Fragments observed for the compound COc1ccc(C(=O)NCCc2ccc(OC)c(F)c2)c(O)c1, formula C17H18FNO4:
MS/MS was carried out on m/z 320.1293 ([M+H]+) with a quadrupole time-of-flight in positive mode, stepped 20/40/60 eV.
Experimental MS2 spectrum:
strong (>30%): 151.040
medium (5-30%): 95.050 103.055 109.046 138.048 153.072 320.130
weak (<5%): 77.039 108.021 121.046
Ion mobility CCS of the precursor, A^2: 173.7
